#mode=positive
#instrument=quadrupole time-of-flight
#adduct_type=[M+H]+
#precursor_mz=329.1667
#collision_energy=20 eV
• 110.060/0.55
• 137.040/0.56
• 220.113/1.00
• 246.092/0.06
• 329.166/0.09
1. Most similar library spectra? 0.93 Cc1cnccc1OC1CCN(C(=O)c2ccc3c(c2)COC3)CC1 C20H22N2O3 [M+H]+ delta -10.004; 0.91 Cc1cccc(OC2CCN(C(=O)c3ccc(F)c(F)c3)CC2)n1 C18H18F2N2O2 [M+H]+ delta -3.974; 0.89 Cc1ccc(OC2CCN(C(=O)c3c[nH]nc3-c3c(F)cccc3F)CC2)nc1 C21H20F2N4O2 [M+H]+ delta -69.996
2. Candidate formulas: C19H21FN2O2 (+2.2 ppm), C16H25ClF4 (+4.1 ppm), C22H20N2O (+5.7 ppm); 42 CHNOPSFCl formulas within 10 ppm
3. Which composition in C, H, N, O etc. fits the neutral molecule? C19H21FN2O2
4. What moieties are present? amide, benzene ring, pyridine, piperidine, aryl fluoride
5. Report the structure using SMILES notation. Cc1ccc(F)c(C(=O)N2CCC(Oc3ccncc3C)CC2)c1
